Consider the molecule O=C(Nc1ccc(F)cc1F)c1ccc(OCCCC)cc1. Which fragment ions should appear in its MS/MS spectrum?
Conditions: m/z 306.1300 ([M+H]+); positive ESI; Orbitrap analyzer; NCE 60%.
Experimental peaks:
strong (>30%): 121.0282 [C7H5O2+]
medium (5-30%): 111.0439 128.0305 [C6H4F2N+]
weak (<5%): 65.0384 [C5H5+] 95.0489 [C6H7O+]
